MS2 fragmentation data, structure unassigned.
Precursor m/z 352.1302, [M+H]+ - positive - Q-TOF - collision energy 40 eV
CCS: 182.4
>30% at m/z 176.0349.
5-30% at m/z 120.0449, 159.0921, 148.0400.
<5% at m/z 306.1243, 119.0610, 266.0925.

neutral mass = 351.1219
precursor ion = C19H18N3O4+
fragments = 306.1243 C18H16N3O2+; 176.0349 C9H6NO3+; 159.0921 C10H11N2+; 148.0400 C8H6NO2+; 120.0449 C7H6NO+
formula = C19H17N3O4
smiles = C1(=O)CCCN1c1ccccc1NC(=O)c1cccc2c1oc(=O)n2C
